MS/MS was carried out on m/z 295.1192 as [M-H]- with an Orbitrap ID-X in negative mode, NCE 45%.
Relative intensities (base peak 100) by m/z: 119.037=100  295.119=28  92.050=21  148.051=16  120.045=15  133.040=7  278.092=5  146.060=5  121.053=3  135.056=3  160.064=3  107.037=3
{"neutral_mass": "296.1273", "precursor_ion": "C16H15N4O2-", "fragments": "148.051 C7H6N3O-, 120.045 C7H6NO-, 92.050 C6H6N-", "formula": "C16H16N4O2", "rdbe": "11", "groups": "lactam, phenol, aniline nitrogen, benzene ring", "smiles": "Cc1cc(N=Nc2ccc3c(c2)CCC(=O)N3)c(N)cc1O"}
